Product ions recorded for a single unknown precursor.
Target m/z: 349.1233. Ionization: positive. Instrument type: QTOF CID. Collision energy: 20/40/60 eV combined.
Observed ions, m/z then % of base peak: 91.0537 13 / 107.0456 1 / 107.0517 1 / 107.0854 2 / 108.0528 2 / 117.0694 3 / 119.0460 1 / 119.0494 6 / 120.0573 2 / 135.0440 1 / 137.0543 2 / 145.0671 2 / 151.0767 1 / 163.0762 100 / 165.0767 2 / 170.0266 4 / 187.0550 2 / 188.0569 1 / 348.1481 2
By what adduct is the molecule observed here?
[M+H]+
Determine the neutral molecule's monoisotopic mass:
348.1144
Peak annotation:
163.0762 C10H11O2+; 119.0494 C8H7O+; 91.0537 C7H7+
Deduce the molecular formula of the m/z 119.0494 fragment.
C8H7O+
Any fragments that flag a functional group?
91.0537 = benzyl/tropylium
Which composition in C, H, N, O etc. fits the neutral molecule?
C17H20N2O4S
Hydrogen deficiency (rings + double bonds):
9
Substructure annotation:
amide, benzene ring, thiazole
Resolved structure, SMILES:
Cc1csc(=O)n1CCC(=O)NC(C)c1ccc2c(c1)OCCO2
